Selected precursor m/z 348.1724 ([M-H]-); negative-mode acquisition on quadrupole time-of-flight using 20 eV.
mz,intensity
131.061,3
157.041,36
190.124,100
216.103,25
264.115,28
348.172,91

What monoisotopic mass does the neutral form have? 349.1790. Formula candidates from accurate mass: C9H26F2N7O3P (-1.7 ppm), C21H23N3O2 (+1.9 ppm), C11H21F2N9O2 (+3.0 ppm); 39 CHNOPSFCl formulas within 10 ppm. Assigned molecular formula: C21H23N3O2. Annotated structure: CC(C)CC(=O)NC(C(=O)Nc1ccc(CC#N)cc1)c1ccccc1. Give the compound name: N-({[4-(cyanomethyl)phenyl]carbamoyl}(phenyl)methyl)-3-methylbutanamide.
